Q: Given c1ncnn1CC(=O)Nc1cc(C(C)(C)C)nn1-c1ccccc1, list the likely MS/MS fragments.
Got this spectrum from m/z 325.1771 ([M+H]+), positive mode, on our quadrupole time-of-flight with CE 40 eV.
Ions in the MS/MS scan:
```
mz 112.076 abund 7
mz 145.076 abund 22 (C9H9N2+)
mz 160.088 abund 13 (C9H10N3+)
mz 172.087 abund 83 (C10H10N3+)
mz 200.082 abund 6 (C11H10N3O+)
mz 213.126 abund 7
mz 228.150 abund 100 (C14H18N3+)
mz 242.129 abund 12 (C14H16N3O+)
mz 269.114 abund 21 (C13H13N6O+)
mz 325.179 abund 11 (C17H21N6O+)
```
CCS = 179.7
